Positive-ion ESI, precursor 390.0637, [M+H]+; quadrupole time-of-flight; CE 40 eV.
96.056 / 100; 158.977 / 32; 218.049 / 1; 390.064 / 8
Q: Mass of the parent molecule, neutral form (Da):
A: 389.0559
Q: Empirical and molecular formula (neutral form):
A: C16H13Cl2N7O
Q: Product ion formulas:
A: 158.977 C7H5Cl2+, 96.056 C4H6N3+
Q: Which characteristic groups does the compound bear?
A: benzene ring; pyrazole; pyrimidine; aryl chloride
Q: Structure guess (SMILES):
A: Cn1ncnc1Cn1cnc2c(cnn2Cc2ccc(Cl)cc2Cl)c1=O
